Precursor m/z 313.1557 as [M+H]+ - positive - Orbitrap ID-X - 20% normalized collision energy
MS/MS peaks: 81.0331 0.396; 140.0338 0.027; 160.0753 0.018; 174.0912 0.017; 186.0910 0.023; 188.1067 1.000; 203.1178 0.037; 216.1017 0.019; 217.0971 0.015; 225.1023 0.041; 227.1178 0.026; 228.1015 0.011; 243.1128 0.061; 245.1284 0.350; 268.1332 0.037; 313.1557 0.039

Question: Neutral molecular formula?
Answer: C18H20N2O3
Question: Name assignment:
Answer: 1-(4-ACETAMIDOPHENYL)-N-[(FURAN-2-YL)METHYL]CYCLOBUTANE-1-CARBOXAMIDE
Question: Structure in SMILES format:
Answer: CC(=O)Nc1ccc(C2(C(=O)NCc3ccco3)CCC2)cc1
